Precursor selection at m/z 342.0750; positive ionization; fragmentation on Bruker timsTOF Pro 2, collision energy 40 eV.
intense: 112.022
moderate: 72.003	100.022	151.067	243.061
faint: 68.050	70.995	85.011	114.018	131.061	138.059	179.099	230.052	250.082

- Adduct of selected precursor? [M+H]+
- Which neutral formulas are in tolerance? C16H11F4NO3 (+0.6 ppm), C14H16FN3O2S2 (+2.7 ppm), C12H15F4N3S2 (+9.9 ppm); 95 CHNOPSFCl formulas within 10 ppm
- MolecularFormula: C14H16FN3O2S2
- What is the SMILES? Cc1csc(CNc2ccc(F)c(N3CCCS3(=O)=O)c2)n1
